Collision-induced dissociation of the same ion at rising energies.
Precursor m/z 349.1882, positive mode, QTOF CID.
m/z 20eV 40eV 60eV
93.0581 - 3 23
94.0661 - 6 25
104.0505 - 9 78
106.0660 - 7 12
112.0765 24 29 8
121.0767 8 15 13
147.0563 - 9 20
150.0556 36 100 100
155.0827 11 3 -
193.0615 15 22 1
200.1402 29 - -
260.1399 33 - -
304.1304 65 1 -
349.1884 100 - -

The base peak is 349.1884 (C17H25N4O4+) when the collision energy is low and 150.0556 (C8H8NO2+) when it is high.
1. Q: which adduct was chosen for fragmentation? [M+H]+
2. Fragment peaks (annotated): 304.1304 C15H18N3O4+, 260.1399 C14H18N3O2+, 200.1402 C9H18N3O2+, 193.0615 C9H9N2O3+, 155.0827 C7H11N2O2+, 150.0556 C8H8NO2+, 147.0563 C8H7N2O+, 121.0767 C7H9N2+
3. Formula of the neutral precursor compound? C17H24N4O4
4. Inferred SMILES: CN(C)C(=O)N1CCC(C(=O)NC(Cc2ccncc2)C(=O)O)CC1
